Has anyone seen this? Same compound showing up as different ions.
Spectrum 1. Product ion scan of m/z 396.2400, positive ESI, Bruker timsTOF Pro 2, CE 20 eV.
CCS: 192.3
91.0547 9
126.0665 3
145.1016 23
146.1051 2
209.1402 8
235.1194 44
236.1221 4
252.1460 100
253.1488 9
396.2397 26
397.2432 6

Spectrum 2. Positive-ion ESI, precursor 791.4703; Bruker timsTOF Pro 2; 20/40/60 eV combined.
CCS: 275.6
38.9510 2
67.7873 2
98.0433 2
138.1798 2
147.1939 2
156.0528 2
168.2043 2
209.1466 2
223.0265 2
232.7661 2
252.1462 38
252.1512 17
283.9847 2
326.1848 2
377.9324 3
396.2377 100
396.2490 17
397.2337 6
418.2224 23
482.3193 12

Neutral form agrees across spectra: 395.2327 from 396.2400 as [M+H]+, 395.2315 from 791.4703 as [2M+H]+.
FORMULA	C22H29N5O2
FRAGMENTS	from the [M+H]+ precursor, 252.1460 C11H18N5O2+, 235.1194 C11H15N4O2+, 209.1402 C10H17N4O+, 145.1016 C11H13+, 91.0547 C7H7+
SMILES	COc1ccnc(NC2CCN(C(=O)NC(c3ccccc3)C3CCC3)CC2)n1
NAME	N-[cyclobutyl(phenyl)methyl]-4-[(4-methoxypyrimidin-2-yl)amino]piperidine-1-carboxamide
